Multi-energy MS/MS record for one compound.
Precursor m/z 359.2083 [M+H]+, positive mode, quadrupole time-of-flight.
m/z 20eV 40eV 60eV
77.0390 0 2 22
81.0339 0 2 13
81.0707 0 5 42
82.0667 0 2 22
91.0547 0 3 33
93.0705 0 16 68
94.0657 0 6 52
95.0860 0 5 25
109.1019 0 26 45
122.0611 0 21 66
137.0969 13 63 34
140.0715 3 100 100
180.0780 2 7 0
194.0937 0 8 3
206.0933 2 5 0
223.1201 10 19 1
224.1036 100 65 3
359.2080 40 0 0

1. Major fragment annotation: 223.1201 C10H15N4O2+; 137.0969 C9H13O+; 122.0611 C7H8NO+; 109.1019 C8H13+; 95.0860 C7H11+; 94.0657 C6H8N+; 93.0705 C7H9+; 91.0547 C7H7+
2. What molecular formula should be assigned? C19H26N4O3
3. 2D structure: C1(=O)CC(c2nc(C)no2)CN1C1CN(C(=O)C=C2CCC(C)CC2)C1
